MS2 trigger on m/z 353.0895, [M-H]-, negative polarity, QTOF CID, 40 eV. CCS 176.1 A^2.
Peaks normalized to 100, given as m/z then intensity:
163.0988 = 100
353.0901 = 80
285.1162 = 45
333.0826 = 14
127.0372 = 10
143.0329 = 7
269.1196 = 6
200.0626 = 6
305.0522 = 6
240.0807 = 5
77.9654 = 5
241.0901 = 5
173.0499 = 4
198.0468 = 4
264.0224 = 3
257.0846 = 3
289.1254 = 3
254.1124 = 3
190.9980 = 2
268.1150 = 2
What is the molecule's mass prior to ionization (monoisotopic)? 354.0962. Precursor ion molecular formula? C15H15F2N4O2S-. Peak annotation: 333.0826 C15H14FN4O2S-, 305.0522 C13H10FN4O2S-, 173.0499 C5H9N4OS-, 163.0988 C8H11N4-, 127.0372 C7H5F2-, 77.9654 NO2S-. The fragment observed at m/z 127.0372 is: C7H5F2-. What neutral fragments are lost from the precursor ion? FH (hydrogen fluoride) to 333.0826. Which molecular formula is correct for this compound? C15H16F2N4O2S. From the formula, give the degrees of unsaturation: 9. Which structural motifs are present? aniline nitrogen; sulfonamide; benzene ring; pyrrolidine; aryl fluoride. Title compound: 2,5-difluoro-4-methyl-N-[6-(pyrrolidin-1-yl)pyrazin-2-yl]benzene-1-sulfonamide. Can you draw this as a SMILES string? Cc1cc(F)c(S(=O)(=O)Nc2cncc(N3CCCC3)n2)cc1F.
